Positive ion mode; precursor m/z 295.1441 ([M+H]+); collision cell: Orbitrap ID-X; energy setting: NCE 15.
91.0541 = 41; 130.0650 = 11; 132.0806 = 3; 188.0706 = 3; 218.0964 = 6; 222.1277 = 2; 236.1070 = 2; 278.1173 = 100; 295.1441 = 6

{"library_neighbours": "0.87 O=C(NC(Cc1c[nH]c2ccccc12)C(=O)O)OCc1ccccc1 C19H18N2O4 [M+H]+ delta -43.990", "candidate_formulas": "C18H18N2O2 (0.0 ppm), C8H16F2N8O2 (+1.3 ppm), C15H22ClF3 (+2.1 ppm), C15H19FN2O3 (-3.9 ppm); 13 CHNOPSFCl formulas within 5 ppm", "formula": "C18H18N2O2", "precursor_ion": "C18H19N2O2+", "diagnostic_ions": "130.0650 = indolylmethyl (quinolinium), 91.0541 = benzyl/tropylium", "name": "L-Tryptophan benzyl ester", "smiles": "NC(Cc1c[nH]c2ccccc12)C(=O)OCc1ccccc1"}
